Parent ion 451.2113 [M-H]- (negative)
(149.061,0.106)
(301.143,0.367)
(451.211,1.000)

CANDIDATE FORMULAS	C21H41O4PS2 (+0.4 ppm), C14H30FN10O4P (+2.8 ppm), C27H32O6 (-2.9 ppm); 78 CHNOPSFCl formulas within 5 ppm
FORMULA	C27H32O6
CLASS	Flavans
NP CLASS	Shikimates and Phenylpropanoids > Flavonoids > Flavanones
SMILES	COc1cc(O)c(CC(CC=C(C)C)C(=C)C)c2c1C(=O)CC(c1ccc(O)cc1OC)O2
NAME	(2S)-2'-methoxykurarinone
INSTRUMENT	Orbitrap ID-X
COLLISION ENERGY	NCE 20%
